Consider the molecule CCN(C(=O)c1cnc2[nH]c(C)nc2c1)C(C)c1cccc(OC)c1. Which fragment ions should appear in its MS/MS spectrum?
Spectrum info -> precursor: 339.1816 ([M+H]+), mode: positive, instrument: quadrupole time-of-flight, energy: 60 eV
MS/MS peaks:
93.0450 ... 34; 132.0559 ... 58 <C7H6N3+>; 133.0635 ... 57 <C9H9O+>; 134.0714 ... 100 <C7H8N3+>; 150.0668 ... 14; 160.0511 ... 12 <C8H6N3O+>; 162.0669 ... 35 <C8H8N3O+>; 177.0775 ... 30 <C8H9N4O+>; 188.0697 ... 10 <C11H10NO2+>; 189.0774 ... 15 <C9H9N4O+>; 203.0934 ... 9 <C10H11N4O+>; 205.1089 ... 13 <C10H13N4O+>
Collision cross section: 181.4
